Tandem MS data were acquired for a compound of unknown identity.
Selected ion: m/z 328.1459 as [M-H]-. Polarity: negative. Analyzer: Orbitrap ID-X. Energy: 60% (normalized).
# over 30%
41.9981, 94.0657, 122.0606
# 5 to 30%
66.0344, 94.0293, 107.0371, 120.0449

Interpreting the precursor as [M-H]- gives M = 328.1459 + 1.0073, i.e. 329.1532 Da.
Accurate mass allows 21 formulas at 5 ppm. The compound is C18H20FN3O2 (-2.4 ppm, 10 rings plus double bonds).
So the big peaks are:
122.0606 C7H8NO-, loss of C11H11FN2O
120.0449 C7H6NO-, loss of C11H13FN2O
107.0371 C6H5NO-, loss of C12H14FN2O
94.0657 C6H8N-, loss of C12H11FN2O2
94.0293 C5H4NO-, loss of C13H15FN2O
66.0344 C4H4N-, loss of C14H15FN2O2
41.9981 CNO-, loss of C17H19FN2O; cyanate
Pieces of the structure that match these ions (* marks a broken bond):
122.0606 *c1cc(CC)[nH]c(=O)c1
120.0449 *c1cc(CC)[nH]c(=O)c1
107.0371 *Cc1cc(*)cc(=O)[nH]1
94.0293 *c1cc(*)[nH]c(=O)c1
Correct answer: CCc1cc(C(=O)NC2CCN(c3ccccc3F)C2)cc(=O)[nH]1 with formula C18H20FN3O2
